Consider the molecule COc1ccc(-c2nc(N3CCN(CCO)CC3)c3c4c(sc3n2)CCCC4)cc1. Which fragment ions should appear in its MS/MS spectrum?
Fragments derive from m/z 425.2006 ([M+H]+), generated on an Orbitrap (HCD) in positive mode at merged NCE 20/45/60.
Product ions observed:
MINOR (≤ 5 %):
294.106 [C17H16N3S+] 297.106 [C17H17N2OS+]
INTERMEDIATE (5–30 %):
323.108 310.101 [C17H16N3OS+] 114.091 [C6H12NO+] 295.090 [C17H15N2OS+]
DOMINANT (> 30 %):
425.200 [C23H29N4O2S+] 338.132 [C19H20N3OS+]
